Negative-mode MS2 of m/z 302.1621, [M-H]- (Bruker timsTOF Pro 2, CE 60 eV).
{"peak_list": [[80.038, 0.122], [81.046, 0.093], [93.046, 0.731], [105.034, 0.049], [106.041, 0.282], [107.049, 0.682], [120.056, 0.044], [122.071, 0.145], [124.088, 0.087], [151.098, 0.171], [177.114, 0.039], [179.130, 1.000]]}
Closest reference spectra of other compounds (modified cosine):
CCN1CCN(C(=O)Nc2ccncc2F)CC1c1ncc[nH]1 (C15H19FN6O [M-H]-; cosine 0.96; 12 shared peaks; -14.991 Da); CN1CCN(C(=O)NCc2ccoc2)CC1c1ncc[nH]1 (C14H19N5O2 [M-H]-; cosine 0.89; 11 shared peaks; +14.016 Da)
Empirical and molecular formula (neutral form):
C15H21N5O2
Identify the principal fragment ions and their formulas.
179.130 C9H15N4-, 151.098 C7H11N4-, 124.088 C6H10N3-, 122.071 C6H8N3-, 106.041 C5H4N3-, 93.046 C5H5N2-, 81.046 C4H5N2-, 80.038 C4H4N2-
Structural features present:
tertiary amine, urea, piperazine, furan, imidazole
Inferred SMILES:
CCN1CCN(C(=O)NCc2ccoc2)CC1c1ncc[nH]1
Name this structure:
4-ethyl-N-[(furan-3-yl)methyl]-3-(1H-imidazol-2-yl)piperazine-1-carboxamide
